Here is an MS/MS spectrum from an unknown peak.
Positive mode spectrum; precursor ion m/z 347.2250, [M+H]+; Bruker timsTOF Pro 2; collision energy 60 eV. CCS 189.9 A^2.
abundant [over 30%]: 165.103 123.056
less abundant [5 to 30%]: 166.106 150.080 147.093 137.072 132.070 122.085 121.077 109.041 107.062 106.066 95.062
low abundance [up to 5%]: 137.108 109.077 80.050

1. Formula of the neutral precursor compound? C19H27FN4O
2. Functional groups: amide; tertiary amine; benzene ring; pyrazole; aryl fluoride
3. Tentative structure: CN(C)C(CNC(=O)c1cn(C)nc1C(C)(C)C)c1ccc(F)cc1
4. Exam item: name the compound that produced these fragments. 3-tert-butyl-N-[2-(dimethylamino)-2-(4-fluorophenyl)ethyl]-1-methyl-1H-pyrazole-4-carboxamide
